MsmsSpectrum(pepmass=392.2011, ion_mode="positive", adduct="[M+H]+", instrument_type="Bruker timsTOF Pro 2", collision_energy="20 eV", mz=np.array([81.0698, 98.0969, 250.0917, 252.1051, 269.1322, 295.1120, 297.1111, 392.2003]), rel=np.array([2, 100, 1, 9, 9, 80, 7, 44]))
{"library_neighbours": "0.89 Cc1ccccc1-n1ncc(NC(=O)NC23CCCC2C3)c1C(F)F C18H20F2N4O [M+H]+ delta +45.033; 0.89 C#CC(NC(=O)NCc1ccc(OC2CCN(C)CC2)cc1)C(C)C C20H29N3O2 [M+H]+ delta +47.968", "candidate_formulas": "C17H27F6NO2 (-2.0 ppm), C20H29N3O3S (+2.2 ppm), C12H25N9O6 (+2.7 ppm), C17H27F2N3O5 (+5.0 ppm); 75 CHNOPSFCl formulas within 10 ppm", "formula": "C20H29N3O3S", "fragments": "295.1120 C14H19N2O3S+, 269.1322 C13H21N2O2S+, 252.1051 C13H18NO2S+, 98.0969 C6H12N+", "groups": "sulfone, aniline nitrogen, urea, benzene ring, piperidine", "name": "3-{bicyclo[3.1.0]hexan-1-yl}-1-{1-[4-(ethanesulfonyl)phenyl]piperidin-4-yl}urea", "smiles": "CCS(=O)(=O)c1ccc(N2CCC(NC(=O)NC34CCCC3C4)CC2)cc1"}
